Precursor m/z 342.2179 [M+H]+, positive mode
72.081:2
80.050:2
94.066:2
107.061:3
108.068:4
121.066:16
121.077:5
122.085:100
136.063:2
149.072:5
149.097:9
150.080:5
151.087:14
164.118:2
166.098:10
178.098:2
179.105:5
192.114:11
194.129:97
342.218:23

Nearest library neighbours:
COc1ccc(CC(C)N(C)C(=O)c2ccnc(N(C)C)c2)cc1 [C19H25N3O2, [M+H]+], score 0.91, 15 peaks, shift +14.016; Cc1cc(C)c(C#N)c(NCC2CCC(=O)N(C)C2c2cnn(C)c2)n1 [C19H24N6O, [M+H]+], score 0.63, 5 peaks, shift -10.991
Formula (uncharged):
C20H27N3O2
Identify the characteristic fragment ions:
121.066 = methoxybenzyl
Structure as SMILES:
CCN(C(=O)c1ccnc(N(C)C)c1)C(C)Cc1ccc(OC)cc1
Which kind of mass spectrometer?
Bruker timsTOF Pro 2
Collision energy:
40 eV
CCS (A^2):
180.5
